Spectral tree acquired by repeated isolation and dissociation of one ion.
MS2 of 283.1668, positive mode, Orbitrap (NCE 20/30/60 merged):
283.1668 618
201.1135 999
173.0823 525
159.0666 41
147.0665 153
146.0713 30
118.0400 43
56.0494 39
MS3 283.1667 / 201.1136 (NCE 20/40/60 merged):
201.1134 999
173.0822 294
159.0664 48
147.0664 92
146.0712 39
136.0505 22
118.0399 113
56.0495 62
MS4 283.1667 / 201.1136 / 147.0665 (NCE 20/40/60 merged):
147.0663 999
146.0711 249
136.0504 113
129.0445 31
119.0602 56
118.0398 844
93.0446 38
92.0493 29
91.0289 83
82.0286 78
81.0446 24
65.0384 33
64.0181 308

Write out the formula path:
C15H19N6+, minus C4H6N2 gives C11H13N4+, minus C4H6 gives C7H7N4+
Q: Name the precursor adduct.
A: [M+H]+
Q: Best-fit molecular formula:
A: C15H18N6
Q: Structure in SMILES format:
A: Cc1cnn(C2CCCN(c3ncnc4[nH]ccc34)C2)c1
